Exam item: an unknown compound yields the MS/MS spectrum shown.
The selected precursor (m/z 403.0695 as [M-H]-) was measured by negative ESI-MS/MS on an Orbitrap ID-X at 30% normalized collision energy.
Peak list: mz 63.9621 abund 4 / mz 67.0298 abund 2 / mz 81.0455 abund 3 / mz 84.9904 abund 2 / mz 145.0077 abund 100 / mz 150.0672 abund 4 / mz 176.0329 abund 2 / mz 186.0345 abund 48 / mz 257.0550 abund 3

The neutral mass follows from [M-H]- as 403.0695 + 1.0073 = 404.0768 Da.
Elemental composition C15H15F3N4O4S (+0.4 ppm, RDBE 9), picked from 121 formulas within 5 ppm.
Main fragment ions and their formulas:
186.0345 C6H8N3O2S-, loss of C9H6F3NO2
145.0077 C4H5N2O2S-, loss of C11H9F3N2O2
81.0455 C4H5N2-, loss of C11H9F3N2O4S
63.9621 O2S-, loss of C15H14F3N4O2
For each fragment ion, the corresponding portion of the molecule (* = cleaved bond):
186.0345 *CC(*)NS(=O)(=O)c1cn(C)cn1
145.0077 *S(=O)(=O)c1cn(C)cn1
81.0455 *c1cn(C)cn1
What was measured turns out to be c1(N2CCC(NS(=O)(=O)c3cn(C)cn3)C2=O)cccc(OC(F)(F)F)c1, i.e. C15H15F3N4O4S.
